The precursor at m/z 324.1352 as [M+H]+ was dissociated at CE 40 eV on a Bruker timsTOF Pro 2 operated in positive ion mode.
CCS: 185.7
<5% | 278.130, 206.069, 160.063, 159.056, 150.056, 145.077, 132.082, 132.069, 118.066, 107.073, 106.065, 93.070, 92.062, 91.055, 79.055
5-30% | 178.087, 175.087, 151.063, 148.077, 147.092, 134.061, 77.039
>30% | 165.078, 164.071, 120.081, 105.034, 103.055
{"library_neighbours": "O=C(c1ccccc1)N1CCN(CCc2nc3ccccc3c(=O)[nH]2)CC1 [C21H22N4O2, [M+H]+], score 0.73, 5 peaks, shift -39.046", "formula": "C18H17N3O3", "precursor_ion": "C18H18N3O3+", "fragments": "164.071 C9H10NO2+, 120.081 C8H10N+, 105.034 C7H5O+", "diagnostic_ions": "105.034 = benzoyl, 77.039 = phenyl", "name": "(5-phenyl-1,3,4-oxadiazol-2-yl)methyl 3-(dimethylamino)benzoate", "smiles": "CN(C)c1cccc(C(=O)OCc2nnc(-c3ccccc3)o2)c1"}
